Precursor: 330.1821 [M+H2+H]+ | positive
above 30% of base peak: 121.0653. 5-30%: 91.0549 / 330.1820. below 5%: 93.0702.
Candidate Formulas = C16H26NO4P (-2.4 ppm), C18H21N3O3 (+2.7 ppm), C14H25F3NO2P (+5.1 ppm), C23H21NO (-9.6 ppm); 36 CHNOPSFCl formulas within 10 ppm
Formula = C18H21N3O3
Smiles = O=C1NCC(C(=O)NC23CCCCC2NC(=O)C3)c2ccccc21
Instrument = Bruker timsTOF Pro 2
Collision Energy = 20 eV
Ccs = 182.6
